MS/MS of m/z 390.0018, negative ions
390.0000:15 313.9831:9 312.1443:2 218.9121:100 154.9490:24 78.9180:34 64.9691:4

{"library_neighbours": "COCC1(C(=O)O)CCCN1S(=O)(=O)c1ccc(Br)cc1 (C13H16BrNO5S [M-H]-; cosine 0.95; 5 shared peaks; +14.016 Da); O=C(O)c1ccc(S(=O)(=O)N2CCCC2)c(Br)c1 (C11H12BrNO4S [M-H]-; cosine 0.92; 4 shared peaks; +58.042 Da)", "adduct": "[M-H]-", "formula": "C14H18BrNO5S", "fragments": "313.9831 C12H13BrNO2S-, 218.9121 C6H4BrO2S-, 154.9490 C6H4Br-, 78.9180 Br-, 64.9691 HO2S-", "diagnostic_ions": "78.9180 = bromide", "smiles": "COC1CN(S(=O)(=O)c2ccc(C(=O)O)cc2Br)CCC1C", "name": "3-bromo-4-[(3-methoxy-4-methylpiperidin-1-yl)sulfonyl]benzoic acid", "instrument": "Bruker timsTOF Pro 2", "collision_energy": "stepped 20/40/60 eV", "ccs": "192.1"}
